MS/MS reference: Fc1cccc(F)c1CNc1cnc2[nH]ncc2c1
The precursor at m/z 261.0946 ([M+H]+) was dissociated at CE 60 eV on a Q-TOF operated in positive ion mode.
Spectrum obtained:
77.040:2[C6H5+] 79.030:4 80.038:32 101.021:23 105.045:3 106.041:11 107.030:16[C7H4F+] 107.049:100 127.036:64[C7H5F2+] 133.051:9[C6H5N4+] 134.059:23[C6H6N4+]
